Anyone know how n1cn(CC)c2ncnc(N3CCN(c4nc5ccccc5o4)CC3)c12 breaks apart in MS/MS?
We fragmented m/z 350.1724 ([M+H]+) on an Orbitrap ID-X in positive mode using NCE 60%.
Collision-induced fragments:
    281.1145 / 2
    217.1196 / 3
    216.1243 / 53
    201.1007 / 2
    190.1084 / 100
    188.0929 / 24
    187.0864 / 3
    171.0663 / 2
    165.0769 / 2
    162.0771 / 62
    161.0706 / 28
    147.0663 / 4
    135.0662 / 9
    134.0597 / 6
    121.0506 / 2
    119.0351 / 2
    70.0649 / 3
    44.0494 / 4
